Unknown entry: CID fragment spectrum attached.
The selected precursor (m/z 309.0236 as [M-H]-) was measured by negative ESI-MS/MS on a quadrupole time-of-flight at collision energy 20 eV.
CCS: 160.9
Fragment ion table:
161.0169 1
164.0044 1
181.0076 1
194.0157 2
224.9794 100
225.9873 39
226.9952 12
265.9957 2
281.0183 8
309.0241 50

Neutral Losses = N2 (nitrogen) to 281.0183
Formula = C10H10N6O2S2
Smiles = Cn1nnnc1SCC1=Nc2ccccc2S(=O)(=O)N1
